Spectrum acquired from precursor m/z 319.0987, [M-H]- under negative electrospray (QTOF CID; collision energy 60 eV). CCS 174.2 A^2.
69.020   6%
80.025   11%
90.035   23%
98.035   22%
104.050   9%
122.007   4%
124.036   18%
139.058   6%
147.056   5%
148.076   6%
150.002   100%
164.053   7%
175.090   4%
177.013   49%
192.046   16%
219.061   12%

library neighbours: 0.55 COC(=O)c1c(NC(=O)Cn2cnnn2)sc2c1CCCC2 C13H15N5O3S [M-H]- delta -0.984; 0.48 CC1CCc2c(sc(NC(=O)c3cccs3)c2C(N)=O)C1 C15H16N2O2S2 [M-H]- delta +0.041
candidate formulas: C8H19F2N4O5P (-0.4 ppm), C13H16N6O2S (+1.3 ppm), C15H16F4O3 (+7.6 ppm), C7H16ClF3N8O (-8.7 ppm), C8H14F2N10S (-10.0 ppm); 66 CHNOPSFCl formulas within 10 ppm
formula: C13H16N6O2S
smiles: CC1CCc2c(sc(NC(=O)Cn3cnnn3)c2C(N)=O)C1
